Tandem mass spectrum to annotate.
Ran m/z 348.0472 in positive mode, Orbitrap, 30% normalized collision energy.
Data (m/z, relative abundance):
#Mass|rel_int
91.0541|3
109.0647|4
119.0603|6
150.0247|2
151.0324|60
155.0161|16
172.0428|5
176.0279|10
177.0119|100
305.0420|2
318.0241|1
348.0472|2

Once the [M+H]+ adduct is accounted for, M = 348.0472 - 1.0073 = 347.0399 Da.
5 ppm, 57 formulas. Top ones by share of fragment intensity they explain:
C9H12F3N3O6S +0.1 ppm, 100%
C15H13N3O3S2 +0.3 ppm, 100%
C12H9ClF3N5O2 +0.7 ppm, 100%
C11H9F3N5O3P +1.2 ppm, 100%
Parsimony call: C15H13N3O3S2 (+0.3 ppm, RDBE 11) beats C9H12F3N3O6S, which covers the fragments equally but needs more heteroatom kinds.
Key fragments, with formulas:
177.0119 C8H5N2OS+, loss of C7H9NO2S
176.0279 C8H6N3S+, loss of C7H8O3S
172.0428 C7H10NO2S+, loss of C8H4N2OS
155.0161 C7H7O2S+, loss of C8H7N3OS
151.0324 C7H7N2S+, loss of C8H7NO3S
Observed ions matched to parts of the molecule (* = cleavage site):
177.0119 *C(=O)Nc1nc2ccccc2s1
172.0428 *NS(=O)(=O)c1ccc(C)cc1
155.0161 *S(=O)(=O)c1ccc(C)cc1
151.0324 *Nc1nc2ccccc2s1
The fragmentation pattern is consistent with c1(S(=O)(=O)NC(=O)Nc2nc3ccccc3s2)ccc(C)cc1, formula C15H13N3O3S2.
